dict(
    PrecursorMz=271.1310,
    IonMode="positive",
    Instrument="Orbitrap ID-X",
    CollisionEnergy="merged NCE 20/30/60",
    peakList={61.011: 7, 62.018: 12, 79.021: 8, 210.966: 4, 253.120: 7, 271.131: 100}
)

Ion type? [M+Na]+
Empirical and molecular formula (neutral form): C15H20O3
Structure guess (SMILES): C=C1C(=O)OC23C1CCC(C)C2CCC1(C)OC13
Common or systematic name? Arteannuin B
Known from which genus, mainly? Artemisia
